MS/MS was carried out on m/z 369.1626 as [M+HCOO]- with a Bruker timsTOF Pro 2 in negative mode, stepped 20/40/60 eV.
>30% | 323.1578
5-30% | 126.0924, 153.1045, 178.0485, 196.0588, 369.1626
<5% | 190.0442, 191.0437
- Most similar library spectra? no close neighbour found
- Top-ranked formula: C17H22F2N2O2
- Precursor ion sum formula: C18H23F2N2O4-
- Structure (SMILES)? O=C(CN1CC(O)CC1c1ccc(F)c(F)c1)NCC1CCC1
